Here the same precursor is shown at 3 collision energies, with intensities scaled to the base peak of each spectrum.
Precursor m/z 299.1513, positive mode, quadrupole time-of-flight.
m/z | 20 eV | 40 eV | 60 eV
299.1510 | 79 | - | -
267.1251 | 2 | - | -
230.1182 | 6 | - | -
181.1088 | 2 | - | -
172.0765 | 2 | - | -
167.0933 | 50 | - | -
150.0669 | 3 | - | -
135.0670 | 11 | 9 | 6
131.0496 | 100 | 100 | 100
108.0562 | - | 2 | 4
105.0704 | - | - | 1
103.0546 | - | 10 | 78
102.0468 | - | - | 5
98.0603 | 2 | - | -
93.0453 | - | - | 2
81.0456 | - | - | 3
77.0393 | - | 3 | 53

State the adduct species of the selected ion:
[M+H]+
What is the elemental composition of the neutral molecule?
C16H18N4O2
Annotation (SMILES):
COC1CC(c2ncn[nH]2)N(Cc2coc3ccccc23)C1
